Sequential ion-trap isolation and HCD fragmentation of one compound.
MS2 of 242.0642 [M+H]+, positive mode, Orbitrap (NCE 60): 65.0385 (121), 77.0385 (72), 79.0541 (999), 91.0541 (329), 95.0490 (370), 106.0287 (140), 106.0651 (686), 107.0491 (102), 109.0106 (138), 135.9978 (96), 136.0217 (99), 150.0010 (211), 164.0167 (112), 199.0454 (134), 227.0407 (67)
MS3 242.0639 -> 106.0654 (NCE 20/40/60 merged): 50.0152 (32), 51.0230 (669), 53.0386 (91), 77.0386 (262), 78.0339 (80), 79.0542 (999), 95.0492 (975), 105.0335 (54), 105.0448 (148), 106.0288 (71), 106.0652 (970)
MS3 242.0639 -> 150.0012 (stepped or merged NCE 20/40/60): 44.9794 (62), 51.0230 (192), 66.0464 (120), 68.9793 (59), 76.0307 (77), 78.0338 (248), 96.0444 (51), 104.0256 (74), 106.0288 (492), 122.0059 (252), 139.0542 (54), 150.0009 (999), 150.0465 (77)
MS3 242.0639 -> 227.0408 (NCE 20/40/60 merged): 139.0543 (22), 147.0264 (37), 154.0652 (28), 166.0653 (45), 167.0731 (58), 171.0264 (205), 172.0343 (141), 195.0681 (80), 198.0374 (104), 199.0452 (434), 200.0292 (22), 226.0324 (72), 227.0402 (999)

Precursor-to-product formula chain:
C14H12NOS+ -(C7H8)-> C7H4NOS+
C14H12NOS+ -(CH3)-> C13H9NOS+
1. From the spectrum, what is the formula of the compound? C14H11NOS
2. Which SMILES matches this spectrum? c1cc(C)ccc1-n1sc2ccccc2c1=O
3. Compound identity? PBIT
